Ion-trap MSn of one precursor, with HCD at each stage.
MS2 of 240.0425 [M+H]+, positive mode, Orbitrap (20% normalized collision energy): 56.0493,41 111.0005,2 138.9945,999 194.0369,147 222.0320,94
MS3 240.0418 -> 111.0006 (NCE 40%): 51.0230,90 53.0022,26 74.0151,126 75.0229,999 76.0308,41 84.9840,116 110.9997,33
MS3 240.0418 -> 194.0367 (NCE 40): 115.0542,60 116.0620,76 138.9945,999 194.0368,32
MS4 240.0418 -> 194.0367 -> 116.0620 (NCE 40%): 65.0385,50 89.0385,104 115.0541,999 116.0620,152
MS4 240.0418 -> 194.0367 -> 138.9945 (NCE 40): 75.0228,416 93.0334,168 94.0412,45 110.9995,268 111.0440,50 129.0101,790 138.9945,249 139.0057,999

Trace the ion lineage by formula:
C11H11ClNO3+ -(C5H7NO3)-> C6H4Cl+
C11H11ClNO3+ -(CH2O2)-> C10H9ClNO+ -(C3H5N)-> C7H4ClO+
1. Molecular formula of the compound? C11H10ClNO3
2. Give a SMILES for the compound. O=C(NC1(C(=O)O)CC1)c1ccccc1Cl
